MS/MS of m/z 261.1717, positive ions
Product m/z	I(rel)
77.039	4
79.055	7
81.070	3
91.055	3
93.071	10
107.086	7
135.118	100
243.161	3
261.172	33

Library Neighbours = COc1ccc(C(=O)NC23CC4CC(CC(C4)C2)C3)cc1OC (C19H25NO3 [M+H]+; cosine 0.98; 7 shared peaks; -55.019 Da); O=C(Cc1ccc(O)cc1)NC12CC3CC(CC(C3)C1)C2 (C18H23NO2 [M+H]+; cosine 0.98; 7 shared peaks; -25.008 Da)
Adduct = [M+H]+
Formula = C14H20N4O
Name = N-[(4H-1,2,4-triazol-3-yl)methyl]adamantane-1-carboxamide
Smiles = O=C(NCc1nnc[nH]1)C12CC3CC(CC(C3)C1)C2
Instrument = Bruker timsTOF Pro 2
Collision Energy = stepped 20/40/60 eV
Ccs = 165.6
